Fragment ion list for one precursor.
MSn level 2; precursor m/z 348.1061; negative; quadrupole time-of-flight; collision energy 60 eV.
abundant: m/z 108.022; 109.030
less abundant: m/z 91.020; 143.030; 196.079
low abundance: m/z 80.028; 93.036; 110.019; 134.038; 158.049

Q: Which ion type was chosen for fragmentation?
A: [M-H]-
Q: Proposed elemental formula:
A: C18H17F2NO4
Q: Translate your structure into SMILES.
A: CC1Oc2ccccc2OC1C(=O)NCc1ccc(OC(F)F)cc1
Q: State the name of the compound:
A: N-{[4-(difluoromethoxy)phenyl]methyl}-3-methyl-2,3-dihydro-1,4-benzodioxine-2-carboxamide
